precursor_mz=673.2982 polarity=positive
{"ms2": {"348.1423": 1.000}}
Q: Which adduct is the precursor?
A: [2M+Na]+
Q: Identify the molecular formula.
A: C17H19N5O2
Q: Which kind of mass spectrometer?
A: Bruker timsTOF Pro 2
Q: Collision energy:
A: 20/40/60 eV combined
Q: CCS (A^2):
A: 243.3
